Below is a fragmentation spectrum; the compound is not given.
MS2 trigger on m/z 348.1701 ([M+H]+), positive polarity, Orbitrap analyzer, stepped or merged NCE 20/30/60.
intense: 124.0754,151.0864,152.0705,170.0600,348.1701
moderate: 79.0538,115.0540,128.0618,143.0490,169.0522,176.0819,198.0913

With [M+H]+ as the ion type, we get M = 348.1701 - 1.0073 = 347.1628.
23 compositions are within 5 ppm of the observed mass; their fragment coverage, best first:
C21H21N3O2 -1.6 ppm, 100%
C18H22FN3O3 -4.9 ppm, 100%
C12H23FN7O2P -1.9 ppm, 97%
C14H18FN9O +2.8 ppm, 87%
C11H19F2N9O2 -0.4 ppm, 80%
Coverage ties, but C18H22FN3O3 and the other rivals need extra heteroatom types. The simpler C21H21N3O2 is right (-1.6 ppm; RDBE 13).
Which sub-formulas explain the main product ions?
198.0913 C13H12NO+, loss of C8H10N2O
176.0819 C9H10N3O+, loss of C12H12O
170.0600 C11H8NO+, loss of C10H14N2O
169.0522 C11H7NO+, loss of C10H15N2O
151.0864 C8H11N2O+, loss of C13H11NO
143.0490 C10H7O+, loss of C11H15N3O
115.0540 C9H7+, loss of C12H15N3O2
Correct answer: CCOc1ccc2ccccc2c1C=NNC(=O)c1ccc(CC)cn1 with formula C21H21N3O2
No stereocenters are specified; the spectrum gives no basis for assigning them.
